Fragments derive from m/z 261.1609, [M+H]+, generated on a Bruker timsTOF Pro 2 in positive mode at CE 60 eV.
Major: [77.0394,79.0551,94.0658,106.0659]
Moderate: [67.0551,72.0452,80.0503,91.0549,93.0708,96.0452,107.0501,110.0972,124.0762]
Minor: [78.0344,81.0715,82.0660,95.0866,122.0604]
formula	C15H20N2O2
smiles	Cc1ccc(O)c(NC(=O)C2C3CCC(C3)C2N)c1
